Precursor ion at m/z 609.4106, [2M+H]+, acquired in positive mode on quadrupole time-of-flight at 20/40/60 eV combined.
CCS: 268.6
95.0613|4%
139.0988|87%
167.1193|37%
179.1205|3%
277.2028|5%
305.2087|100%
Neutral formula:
C15H24N6O
Precursor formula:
C30H49N12O2+
RDBE:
7
Please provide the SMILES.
CCn1nncc1CNCC1CCCOC1c1cnn(C)c1
Name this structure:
[(1-ethyl-1H-1,2,3-triazol-5-yl)methyl]({[(2R,3S)-2-(1-methyl-1H-pyrazol-4-yl)oxan-3-yl]methyl})amine
